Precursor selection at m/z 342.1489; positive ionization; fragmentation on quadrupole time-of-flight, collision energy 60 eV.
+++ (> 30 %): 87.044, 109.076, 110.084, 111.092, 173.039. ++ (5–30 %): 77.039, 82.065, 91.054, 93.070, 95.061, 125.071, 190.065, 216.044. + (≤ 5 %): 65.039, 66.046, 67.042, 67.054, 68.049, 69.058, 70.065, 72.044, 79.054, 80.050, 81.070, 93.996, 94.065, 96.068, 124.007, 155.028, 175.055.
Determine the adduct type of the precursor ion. [M+H]+
Precursor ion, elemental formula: C15H24N3O4S+
Major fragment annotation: 111.092 C6H11N2+, 110.084 C6H10N2+, 109.076 C6H9N2+
Molecular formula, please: C15H23N3O4S
IHD? 6
Structure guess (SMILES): COC(=O)C1C2CCC(C2)C1NS(=O)(=O)c1c(C)nn(C)c1C
